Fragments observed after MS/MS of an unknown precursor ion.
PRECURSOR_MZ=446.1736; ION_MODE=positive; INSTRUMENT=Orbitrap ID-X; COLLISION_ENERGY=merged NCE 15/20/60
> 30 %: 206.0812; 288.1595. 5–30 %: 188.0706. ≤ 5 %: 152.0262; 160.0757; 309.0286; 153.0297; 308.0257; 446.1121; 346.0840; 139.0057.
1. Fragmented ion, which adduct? [M+H]+
2. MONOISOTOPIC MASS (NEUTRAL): 445.1656
3. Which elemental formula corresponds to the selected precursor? C24H29ClNO5+
4. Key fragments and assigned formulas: 288.1595 C17H22NO3+; 206.0812 C11H12NO3+; 188.0706 C11H10NO2+; 160.0757 C10H10NO+
5. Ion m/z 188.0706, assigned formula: C11H10NO2+
6. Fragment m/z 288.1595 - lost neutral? C7H7ClO2
7. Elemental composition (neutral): C24H28ClNO5
8. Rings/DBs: 11
9. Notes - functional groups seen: ester; ketone; phenol; methoxy; benzene ring; aryl chloride
10. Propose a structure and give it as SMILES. C1(c2cc(Cl)c(O)c(OC)c2)C(C(=O)OC2CCCCC2)=C(C)NC2=C1C(=O)CCC2
11. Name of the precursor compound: cyclohexyl 4-(3-chloro-4-hydroxy-5-methoxyphenyl)-2-methyl-5-oxo-1,4,5,6,7,8-hexahydroquinoline-3-carboxylate
